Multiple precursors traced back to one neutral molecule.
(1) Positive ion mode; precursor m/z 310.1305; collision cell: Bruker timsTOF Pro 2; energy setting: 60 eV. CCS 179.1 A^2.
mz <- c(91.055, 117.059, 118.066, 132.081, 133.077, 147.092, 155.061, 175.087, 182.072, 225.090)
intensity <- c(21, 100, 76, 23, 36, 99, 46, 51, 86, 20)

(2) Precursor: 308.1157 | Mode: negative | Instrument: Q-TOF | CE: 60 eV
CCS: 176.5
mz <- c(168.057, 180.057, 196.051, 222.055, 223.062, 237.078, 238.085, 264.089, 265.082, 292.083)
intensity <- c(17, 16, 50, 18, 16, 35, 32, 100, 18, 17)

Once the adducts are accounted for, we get 309.1232 from 310.1305 as [M+H]+; 309.1230 from 308.1157 as [M-H]-.
1. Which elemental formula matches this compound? C16H15N5O2
2. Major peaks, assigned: from the [M-H]- precursor, 292.083 C15H10N5O2-, 264.089 C14H10N5O-, 237.078 C13H9N4O-, 223.062 C12H7N4O-
3. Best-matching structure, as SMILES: c1cc(Nc2ncnc3onc(C)c23)cc2c1N(C)C(=O)CC2
